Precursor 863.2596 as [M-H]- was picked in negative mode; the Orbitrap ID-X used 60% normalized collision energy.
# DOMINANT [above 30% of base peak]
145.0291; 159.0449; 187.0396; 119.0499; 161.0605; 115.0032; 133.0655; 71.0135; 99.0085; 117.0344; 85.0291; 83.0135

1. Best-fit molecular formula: C40H48O21
2. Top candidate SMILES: O(Cc1ccc(OC2OC(CO)C(O)C(O)C2O)cc1)C(=O)C1(CC(C)C)CC(=O)OC(C(=O)O)CC(=O)OCC2OC(O1)C(OC(=O)C=Cc1ccc(O)cc1)C(O)C2O
